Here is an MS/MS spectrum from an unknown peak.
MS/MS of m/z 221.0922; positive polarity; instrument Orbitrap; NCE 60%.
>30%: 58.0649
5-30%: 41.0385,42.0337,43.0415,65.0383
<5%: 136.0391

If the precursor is [M+H]+, then M = 221.0922 - 1.0073 = 220.0849 Da.
Filtering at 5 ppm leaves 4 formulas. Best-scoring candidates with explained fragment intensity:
C11H12N2O3 +0.6 ppm, 100%
C9H14F2N2S +1.6 ppm, 99%
C6H13ClN6O +4.5 ppm, 100%
Fragment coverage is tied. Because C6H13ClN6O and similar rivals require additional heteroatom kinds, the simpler C11H12N2O3 is chosen (+0.6 ppm; RDBE 7).
Fragments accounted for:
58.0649 C3H8N+, loss of C8H5NO3
43.0415 C2H5N+, loss of C9H8NO3
42.0337 C2H4N+, loss of C9H9NO3
41.0385 C3H5+, loss of C8H8N2O3
Structure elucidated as O=C(Nc1cccc(C(=O)O)c1)NC1CC1; its formula is C11H12N2O3.
Remember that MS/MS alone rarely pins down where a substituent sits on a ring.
